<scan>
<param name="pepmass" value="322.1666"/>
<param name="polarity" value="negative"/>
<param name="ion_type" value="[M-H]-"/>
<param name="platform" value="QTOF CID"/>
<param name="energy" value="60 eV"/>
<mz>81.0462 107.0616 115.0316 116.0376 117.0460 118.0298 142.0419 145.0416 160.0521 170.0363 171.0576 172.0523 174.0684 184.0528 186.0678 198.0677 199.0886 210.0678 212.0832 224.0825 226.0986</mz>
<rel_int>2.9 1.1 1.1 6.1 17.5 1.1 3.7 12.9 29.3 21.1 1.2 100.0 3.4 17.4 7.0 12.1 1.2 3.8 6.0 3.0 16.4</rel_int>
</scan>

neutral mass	323.1746
precursor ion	C18H20N5O-
fragments	226.0986 C13H12N3O-; 198.0677 C11H8N3O-; 184.0528 C10H6N3O-; 172.0523 C9H6N3O-; 170.0363 C9H4N3O-; 160.0521 C8H6N3O-; 145.0416 C8H5N2O-; 117.0460 C7H5N2-
formula	C18H21N5O
rdbe	11
groups	benzene ring, piperidine, imidazole, pyrimidine
smiles	Cn1ccnc1CC1CCN(c2nc3ccccc3c(=O)[nH]2)CC1
